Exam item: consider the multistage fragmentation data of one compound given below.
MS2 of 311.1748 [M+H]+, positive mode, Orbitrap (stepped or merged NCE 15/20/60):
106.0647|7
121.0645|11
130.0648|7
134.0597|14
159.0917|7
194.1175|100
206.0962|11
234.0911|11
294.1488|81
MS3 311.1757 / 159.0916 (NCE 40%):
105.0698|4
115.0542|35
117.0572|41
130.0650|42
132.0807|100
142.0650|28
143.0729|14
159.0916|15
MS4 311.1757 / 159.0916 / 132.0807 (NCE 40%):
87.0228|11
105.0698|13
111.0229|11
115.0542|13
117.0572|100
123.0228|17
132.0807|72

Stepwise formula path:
C19H23N2O2+, minus C9H12O2 gives C10H11N2+, minus CHN gives C9H10N+
Q: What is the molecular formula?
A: C19H22N2O2
Q: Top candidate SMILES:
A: CCOc1ccc(C(CN)c2c[nH]c3ccccc23)cc1OC
